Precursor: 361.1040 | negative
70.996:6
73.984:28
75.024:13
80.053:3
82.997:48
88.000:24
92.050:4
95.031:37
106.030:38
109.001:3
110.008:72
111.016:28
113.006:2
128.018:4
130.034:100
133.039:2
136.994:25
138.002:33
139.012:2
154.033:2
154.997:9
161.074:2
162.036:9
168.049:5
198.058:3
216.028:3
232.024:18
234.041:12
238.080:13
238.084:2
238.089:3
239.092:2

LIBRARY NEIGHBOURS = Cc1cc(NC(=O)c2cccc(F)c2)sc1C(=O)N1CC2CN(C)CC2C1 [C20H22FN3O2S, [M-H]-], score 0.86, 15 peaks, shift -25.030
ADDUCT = [M-H]-
FORMULA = C18H19FN2O3S
SMILES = Cc1cc(NC(=O)c2cccc(F)c2)sc1C(=O)N1CCOC(C)C1
INSTRUMENT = Bruker timsTOF Pro 2
COLLISION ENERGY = 60 eV
CCS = 190.5
